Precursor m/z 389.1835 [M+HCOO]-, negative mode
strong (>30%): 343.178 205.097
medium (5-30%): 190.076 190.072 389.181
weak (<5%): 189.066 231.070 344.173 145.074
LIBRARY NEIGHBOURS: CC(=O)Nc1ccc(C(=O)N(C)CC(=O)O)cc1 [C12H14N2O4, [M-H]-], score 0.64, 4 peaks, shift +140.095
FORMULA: C18H24N4O3
PRECURSOR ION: C19H25N4O5-
FRAGMENTS: 343.178 C18H23N4O3-, 205.097 C11H13N2O2-, 190.076 C10H10N2O2-
SMILES: C(=O)(OC)c1ccc(CNC(=O)NCC23CC(CN2)C3)nc1C1CC1
NAME: methyl 6-({[({2-azabicyclo[2.1.1]hexan-1-yl}methyl)carbamoyl]amino}methyl)-2-cyclopropylpyridine-3-carboxylate
INSTRUMENT: Bruker timsTOF Pro 2
COLLISION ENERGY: stepped 20/40/60 eV
CCS: 217.0
